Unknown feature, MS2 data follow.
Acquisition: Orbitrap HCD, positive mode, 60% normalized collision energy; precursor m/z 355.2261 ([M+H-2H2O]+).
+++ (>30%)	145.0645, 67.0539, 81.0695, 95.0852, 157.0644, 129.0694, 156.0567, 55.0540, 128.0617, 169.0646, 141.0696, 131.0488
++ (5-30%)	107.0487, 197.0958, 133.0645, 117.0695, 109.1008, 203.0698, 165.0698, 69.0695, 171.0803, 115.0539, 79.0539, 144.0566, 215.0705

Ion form [M+H-2H2O]+; neutral M computed as 355.2261 + 35.0139 = 390.2400.
20 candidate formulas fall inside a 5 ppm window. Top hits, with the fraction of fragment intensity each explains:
C17H35N4O4P +0.9 ppm, 75%
C23H34O5 -1.7 ppm, 100%
C16H31FN6O4 +2.2 ppm, 75%
Preferred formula C23H34O5 -- -1.7 ppm, RDBE 7, strongest fragment support.
Major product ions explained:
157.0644 C11H9O+, loss of C12H22O2
145.0645 C10H9O+, loss of C13H22O2
95.0852 C7H11+, loss of C16H20O3
81.0695 C6H9+, loss of C17H22O3
67.0539 C5H7+, loss of C18H24O3
Possible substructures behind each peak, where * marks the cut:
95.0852 *CC(*)CCCCC
81.0695 *C(*)CCCCC
Taken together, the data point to Treprostinil (C23H34O5; CCCCCC(O)CCC1C(O)CC2Cc3c(cccc3OCC(=O)O)CC21).
Class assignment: Benzene and substituted derivatives / Phenoxyacetic acid derivatives
